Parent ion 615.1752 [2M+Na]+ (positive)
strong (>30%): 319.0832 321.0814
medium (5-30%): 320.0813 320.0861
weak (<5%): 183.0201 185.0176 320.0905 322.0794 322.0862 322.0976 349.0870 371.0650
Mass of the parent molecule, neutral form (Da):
296.0928
Chemical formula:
C14H17ClN2O3
Instrument:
Bruker timsTOF Pro 2
Energy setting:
40 eV
Collision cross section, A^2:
239.7
